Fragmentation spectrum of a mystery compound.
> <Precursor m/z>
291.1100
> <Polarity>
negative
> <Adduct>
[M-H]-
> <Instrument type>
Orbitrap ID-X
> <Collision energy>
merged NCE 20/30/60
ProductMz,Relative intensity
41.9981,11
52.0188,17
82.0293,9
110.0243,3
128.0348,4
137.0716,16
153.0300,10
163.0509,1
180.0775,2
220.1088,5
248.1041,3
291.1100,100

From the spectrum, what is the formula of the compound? C13H16N4O4
Candidate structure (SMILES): CCCn1nc(C(=O)NC2CCC(=O)NC2=O)ccc1=O
